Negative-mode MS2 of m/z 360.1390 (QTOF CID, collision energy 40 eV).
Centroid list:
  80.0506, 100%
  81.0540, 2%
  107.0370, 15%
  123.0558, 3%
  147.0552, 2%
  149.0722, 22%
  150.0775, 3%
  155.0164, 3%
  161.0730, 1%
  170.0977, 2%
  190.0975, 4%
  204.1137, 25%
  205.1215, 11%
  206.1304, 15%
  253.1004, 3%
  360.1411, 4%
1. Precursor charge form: [M-H]-
2. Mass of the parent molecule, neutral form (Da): 361.1460
3. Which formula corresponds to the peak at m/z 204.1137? C11H14N3O-
4. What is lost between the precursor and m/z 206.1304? C7H6O2S
5. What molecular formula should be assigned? C18H23N3O3S
6. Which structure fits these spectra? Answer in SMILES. Cc1[nH]ccc1C(=O)NC1CCN(S(=O)(=O)Cc2ccccc2)CC1
7. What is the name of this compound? 2-methyl-N-(1-phenylmethanesulfonylpiperidin-4-yl)-1H-pyrrole-3-carboxamide
